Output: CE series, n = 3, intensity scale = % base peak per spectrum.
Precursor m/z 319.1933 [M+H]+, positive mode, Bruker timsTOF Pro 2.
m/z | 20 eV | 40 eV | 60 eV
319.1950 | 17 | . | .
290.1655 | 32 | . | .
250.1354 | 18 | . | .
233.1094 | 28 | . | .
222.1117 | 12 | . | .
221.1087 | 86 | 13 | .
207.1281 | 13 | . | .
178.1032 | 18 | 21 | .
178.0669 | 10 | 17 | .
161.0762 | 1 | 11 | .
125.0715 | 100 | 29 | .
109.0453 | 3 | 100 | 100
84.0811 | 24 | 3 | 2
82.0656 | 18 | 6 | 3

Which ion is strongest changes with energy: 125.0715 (C6H9N2O+) at the low end, 109.0453 (C7H6F+) at the high end.
Assigned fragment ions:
290.1655 C16H21FN3O+; 250.1354 C13H17FN3O+; 233.1094 C13H14FN2O+; 221.1087 C12H14FN2O+; 207.1281 C12H16FN2+; 178.1032 C11H13FN+; 178.0669 C10H9FNO+; 161.0762 C11H10F+
Deduce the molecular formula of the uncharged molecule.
C17H23FN4O
Annotated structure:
NC1CN(C(=O)NC2C3CNCC32)CCC1c1ccc(F)cc1
Compound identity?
(3RS,4RS)-3-amino-N-[(1R,5S,6R)-3-azabicyclo[3.1.0]hexan-6-yl]-4-(4-fluorophenyl)piperidine-1-carboxamide
